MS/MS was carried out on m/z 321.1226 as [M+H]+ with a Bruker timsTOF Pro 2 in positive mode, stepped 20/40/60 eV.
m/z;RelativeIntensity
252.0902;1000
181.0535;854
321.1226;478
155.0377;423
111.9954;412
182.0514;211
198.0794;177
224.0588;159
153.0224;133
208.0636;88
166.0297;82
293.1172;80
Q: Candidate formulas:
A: C14H17ClN6O (+0.3 ppm), C14H25ClN2S2 (+1.7 ppm), C8H21FN4O6S (-3.9 ppm), C15H12N8O (+6.0 ppm); 57 CHNOPSFCl formulas within 10 ppm
Q: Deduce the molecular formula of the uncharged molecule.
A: C14H17ClN6O
Q: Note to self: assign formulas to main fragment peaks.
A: 252.0902 C12H15ClN3O+; 181.0535 C9H10ClN2+; 155.0377 C7H8ClN2+
Q: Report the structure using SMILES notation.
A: O=C(CCn1ccnn1)N1CCN(c2ccc(Cl)cn2)CC1
